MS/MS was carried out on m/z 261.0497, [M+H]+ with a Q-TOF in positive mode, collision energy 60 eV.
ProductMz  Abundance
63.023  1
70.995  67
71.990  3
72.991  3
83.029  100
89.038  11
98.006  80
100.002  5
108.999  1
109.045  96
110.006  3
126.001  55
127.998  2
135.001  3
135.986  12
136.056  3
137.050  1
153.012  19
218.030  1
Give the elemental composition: C13H9FN2OS. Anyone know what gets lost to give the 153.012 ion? C7H5F. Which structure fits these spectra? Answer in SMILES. Cc1cc(Oc2ncnc3ccsc23)ccc1F. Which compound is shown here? 4-(4-fluoro-3-methylphenoxy)thieno[3,2-d]pyrimidine.
